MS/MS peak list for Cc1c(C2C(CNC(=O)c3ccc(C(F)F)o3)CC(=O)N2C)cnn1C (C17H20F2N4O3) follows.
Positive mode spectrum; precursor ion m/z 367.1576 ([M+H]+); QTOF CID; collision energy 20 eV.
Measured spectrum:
# High (over 30%)
110.060 [C6H8NO+] 206.130
# Mid (5 to 30%)
194.128 [C10H16N3O+]
# Low (up to 5%)
271.084 271.094
CCS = 182.3
